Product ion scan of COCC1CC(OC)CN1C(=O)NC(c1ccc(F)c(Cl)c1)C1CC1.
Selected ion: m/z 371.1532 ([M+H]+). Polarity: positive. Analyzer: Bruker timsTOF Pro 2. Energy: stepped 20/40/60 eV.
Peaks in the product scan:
(146.118 100) <C7H16NO2+> | (114.092 68) <C6H12NO+> | (148.069 65) <C10H9F+> | (183.038 55) <C10H9ClF+> | (371.154 48) <C18H25ClFN2O3+> | (147.061 42) <C10H8F+> | (143.006 38) <C7H5ClF+> | (82.066 29) <C5H8N+> | (133.045 12) <C9H6F+> | (172.097 10) <C8H14NO3+> | (80.050 9) | (144.102 8) <C7H14NO2+> | (127.055 7) | (146.053 7) <C10H7F+> | (339.128 7) <C17H21ClFN2O2+> | (128.062 6) <C10H8+> | (140.071 3) <C7H10NO2+> | (71.050 3) <C4H7O+> | (97.066 2) <C6H9O+>
